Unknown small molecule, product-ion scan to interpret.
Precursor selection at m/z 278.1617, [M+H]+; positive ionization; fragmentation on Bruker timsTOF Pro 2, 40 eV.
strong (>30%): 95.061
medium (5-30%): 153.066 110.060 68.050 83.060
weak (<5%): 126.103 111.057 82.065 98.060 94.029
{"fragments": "153.066 C7H9N2O2+, 110.060 C6H8NO+, 95.061 C5H7N2+, 83.060 C4H7N2+, 68.050 C4H6N+", "formula": "C13H19N5O2", "rdbe": "7", "smiles": "Cc1noc(C)c1CNC(=O)N(C)Cc1cnn(C)c1", "name": "1-[(3,5-dimethyl-1,2-oxazol-4-yl)methyl]-3-methyl-3-[(1-methyl-1H-pyrazol-4-yl)methyl]urea"}
